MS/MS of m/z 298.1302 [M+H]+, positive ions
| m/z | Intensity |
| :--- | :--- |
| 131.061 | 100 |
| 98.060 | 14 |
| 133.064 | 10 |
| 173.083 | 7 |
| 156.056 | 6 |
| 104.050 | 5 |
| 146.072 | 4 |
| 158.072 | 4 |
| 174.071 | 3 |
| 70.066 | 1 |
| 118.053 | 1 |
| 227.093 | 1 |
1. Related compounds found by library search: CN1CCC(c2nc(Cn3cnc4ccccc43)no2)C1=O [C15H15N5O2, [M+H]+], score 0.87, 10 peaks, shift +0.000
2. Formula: C15H15N5O2
3. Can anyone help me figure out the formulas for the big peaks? 173.083 C9H9N4+, 131.061 C8H7N2+, 98.060 C5H8NO+
4. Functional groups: lactam, pyridine
5. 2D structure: CN1CC(c2nc(Cc3c[nH]c4ncccc34)no2)CC1=O
6. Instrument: Bruker timsTOF Pro 2
7. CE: 40 eV
8. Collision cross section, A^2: 167.5
